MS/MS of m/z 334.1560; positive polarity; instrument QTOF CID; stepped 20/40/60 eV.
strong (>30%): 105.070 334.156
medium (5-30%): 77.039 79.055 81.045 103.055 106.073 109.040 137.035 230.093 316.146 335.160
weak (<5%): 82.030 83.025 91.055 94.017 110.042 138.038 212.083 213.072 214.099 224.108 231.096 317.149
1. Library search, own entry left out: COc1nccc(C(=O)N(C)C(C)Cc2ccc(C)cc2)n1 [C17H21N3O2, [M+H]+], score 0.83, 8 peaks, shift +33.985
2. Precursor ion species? [M+H]+
3. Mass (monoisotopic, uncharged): 333.1477
4. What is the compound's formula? C20H19N3O2
5. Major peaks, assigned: 137.035 C6H5N2O2+, 109.040 C5H5N2O+, 105.070 C8H9+
6. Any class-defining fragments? 77.039 = phenyl
7. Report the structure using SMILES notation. c1(C(=O)N(CCc2ccccc2)c2ccccc2)ccc(OC)nn1
8. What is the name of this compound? 6-methoxy-N-phenyl-N-(2-phenylethyl)pyridazine-3-carboxamide
